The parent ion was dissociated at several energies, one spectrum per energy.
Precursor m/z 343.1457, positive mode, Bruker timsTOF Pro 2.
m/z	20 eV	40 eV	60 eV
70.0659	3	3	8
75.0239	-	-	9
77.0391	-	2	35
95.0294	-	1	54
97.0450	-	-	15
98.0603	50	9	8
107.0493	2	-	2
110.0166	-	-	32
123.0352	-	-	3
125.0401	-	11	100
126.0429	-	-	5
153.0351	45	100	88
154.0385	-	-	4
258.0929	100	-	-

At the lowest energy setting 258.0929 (C15H13FNO2+) is the base peak; at the highest, 125.0401 (C7H6FO+) is.
1. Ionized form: [M+H]+
2. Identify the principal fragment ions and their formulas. 258.0929 C15H13FNO2+, 153.0351 C8H6FO2+, 125.0401 C7H6FO+, 110.0166 C6H3FO+, 98.0603 C5H8NO+, 97.0450 C6H6F+, 95.0294 C6H4F+, 77.0391 C6H5+
3. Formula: C19H19FN2O3
4. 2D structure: COc1cc(C(=O)Nc2ccc(CN3CCCC3=O)cc2)ccc1F
